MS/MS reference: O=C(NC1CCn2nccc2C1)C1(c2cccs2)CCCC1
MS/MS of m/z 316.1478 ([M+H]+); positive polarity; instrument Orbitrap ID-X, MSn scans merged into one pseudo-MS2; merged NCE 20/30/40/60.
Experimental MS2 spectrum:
Tall, > 30 %: 81.0446 121.0758 316.1475
Medium, 5–30 %: 53.0385 67.0541 94.0650 97.0105 151.0575
